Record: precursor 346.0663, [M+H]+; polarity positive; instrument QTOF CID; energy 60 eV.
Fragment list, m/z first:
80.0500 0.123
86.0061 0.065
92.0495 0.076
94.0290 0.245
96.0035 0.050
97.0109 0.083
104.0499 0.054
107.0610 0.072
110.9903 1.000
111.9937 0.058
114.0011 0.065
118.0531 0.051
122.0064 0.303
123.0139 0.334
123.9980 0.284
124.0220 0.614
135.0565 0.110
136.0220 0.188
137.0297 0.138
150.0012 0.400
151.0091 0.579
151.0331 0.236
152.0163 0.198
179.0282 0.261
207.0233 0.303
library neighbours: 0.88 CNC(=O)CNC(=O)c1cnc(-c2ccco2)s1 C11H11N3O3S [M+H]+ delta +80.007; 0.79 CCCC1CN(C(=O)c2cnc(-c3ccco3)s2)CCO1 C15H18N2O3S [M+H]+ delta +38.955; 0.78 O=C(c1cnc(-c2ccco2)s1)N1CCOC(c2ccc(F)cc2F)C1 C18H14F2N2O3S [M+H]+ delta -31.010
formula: C16H12FN3O3S
fragments: 151.0091 C7H5NOS+; 150.0012 C7H4NOS+; 124.0220 C6H6NS+; 123.0139 C6H5NS+; 122.0064 C6H4NS+
rdbe: 12
name: N-(4-fluorophenyl)-2-{[2-(furan-2-yl)-1,3-thiazol-5-yl]formamido}acetamide
smiles: N(CC(=O)Nc1ccc(F)cc1)C(=O)c1cnc(-c2ccco2)s1
